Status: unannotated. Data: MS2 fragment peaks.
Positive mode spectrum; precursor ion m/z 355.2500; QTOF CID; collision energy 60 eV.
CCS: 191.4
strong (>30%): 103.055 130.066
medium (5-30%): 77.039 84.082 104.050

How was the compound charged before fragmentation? [M+H]+. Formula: C21H30N4O. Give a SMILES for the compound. C(#N)c1cccc(C(C)N2CCC(NC(=O)NC3CCCCC3)CC2)c1.
